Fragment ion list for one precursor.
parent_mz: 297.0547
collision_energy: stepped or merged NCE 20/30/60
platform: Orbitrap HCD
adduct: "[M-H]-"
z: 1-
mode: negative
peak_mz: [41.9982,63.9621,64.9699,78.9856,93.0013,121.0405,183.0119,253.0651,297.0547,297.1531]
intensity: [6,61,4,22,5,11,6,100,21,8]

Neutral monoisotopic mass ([M-H]-): 297.0547 + 1.0073 = 298.0620 Da
With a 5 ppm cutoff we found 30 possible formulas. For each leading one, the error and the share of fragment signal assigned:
C14H11N4O2P 0.0 ppm, 57%
C10H16F2N2O2S2 -0.5 ppm, 100%
C12H14N2O5S -1.2 ppm, 100%
C11H20FO2PS2 -2.2 ppm, 89%
Tied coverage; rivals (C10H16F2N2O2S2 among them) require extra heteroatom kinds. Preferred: C12H14N2O5S, -1.2 ppm, RDBE 7.
Identify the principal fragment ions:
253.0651 C11H13N2O3S-, loss of carbon dioxide (CO2)
121.0405 C6H5N2O-, loss of C6H8O4S
93.0013 C2H5O2S-, loss of C10H8N2O3
78.9856 CH3O2S-, loss of C11H10N2O3
64.9699 HO2S-, loss of C12H12N2O3
63.9621 O2S-, loss of C12H13N2O3
41.9982 CNO-, loss of C11H13NO4S; cyanate
Spectrum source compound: O=C(NC1CCCS(=O)(=O)C1)c1ccc(C(=O)O)nc1, C12H14N2O5S.
